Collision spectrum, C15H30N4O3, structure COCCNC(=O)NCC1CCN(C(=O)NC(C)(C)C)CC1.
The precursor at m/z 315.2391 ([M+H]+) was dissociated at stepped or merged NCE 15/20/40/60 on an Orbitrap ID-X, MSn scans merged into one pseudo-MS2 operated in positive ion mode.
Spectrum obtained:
strong (>30%): 141.102 [C7H13N2O+] 315.239 [C15H31N4O3+] 98.096 [C6H12N+] 259.176 [C11H23N4O3+]
medium (5-30%): 242.150 [C11H20N3O3+] 240.171 [C12H22N3O2+] 44.049 [C2H6N+] 216.171 [C10H22N3O2+] 76.076 [C3H10NO+] 184.108 [C8H14N3O2+] 158.129 [C7H16N3O+] 69.070 [C5H9+]
